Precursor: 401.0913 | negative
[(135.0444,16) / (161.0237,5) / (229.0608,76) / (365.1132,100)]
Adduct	[M+Cl]-
Formula	C20H18N2O5
Fragments	365.1132 C20H17N2O5-, 229.0608 C12H9N2O3-, 161.0237 C9H5O3-
Class	Organic acids and derivatives / Carboxylic acids and derivatives
Smiles	O=C(C=Cc1ccc(O)c(O)c1)NC(Cc1c[nH]c2ccccc12)C(=O)O
Name	N-Caffeoyltryptophan
Instrument	Orbitrap ID-X
Collision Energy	20% (normalized)
